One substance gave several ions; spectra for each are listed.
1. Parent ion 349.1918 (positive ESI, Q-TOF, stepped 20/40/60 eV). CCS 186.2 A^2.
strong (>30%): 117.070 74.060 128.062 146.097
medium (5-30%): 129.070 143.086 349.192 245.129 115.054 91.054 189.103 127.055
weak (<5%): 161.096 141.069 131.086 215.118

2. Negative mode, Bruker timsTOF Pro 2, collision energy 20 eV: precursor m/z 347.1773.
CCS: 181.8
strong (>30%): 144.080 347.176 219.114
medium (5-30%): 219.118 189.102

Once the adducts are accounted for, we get 348.1845 from 349.1918 as [M+H]+; 348.1846 from 347.1773 as [M-H]-.
formula	C22H24N2O2
fragments	from the [M+H]+ precursor, 146.097 C10H12N+, 129.070 C10H9+, 128.062 C10H8+, 117.070 C9H9+, 74.060 C3H8NO+
smiles	O=C(NC1CCOC(c2ccccc2)C1)NC1C2Cc3ccccc3C21
